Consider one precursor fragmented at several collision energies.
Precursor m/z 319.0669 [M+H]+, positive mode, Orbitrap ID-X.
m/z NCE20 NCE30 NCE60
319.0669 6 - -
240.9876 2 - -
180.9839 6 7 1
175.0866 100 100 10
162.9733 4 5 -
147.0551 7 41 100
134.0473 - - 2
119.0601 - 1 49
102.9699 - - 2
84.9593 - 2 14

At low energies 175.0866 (C10H11N2O+) dominates the spectrum; 147.0551 (C8H7N2O+) does so at high energies.
- For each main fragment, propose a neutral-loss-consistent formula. 175.0866 C10H11N2O+; 147.0551 C8H7N2O+; 119.0601 C7H7N2+
- Elemental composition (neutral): C16H15ClN2OS
- Predicted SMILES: O=c1[nH]c2ccccc2n1CCCSc1ccc(Cl)cc1
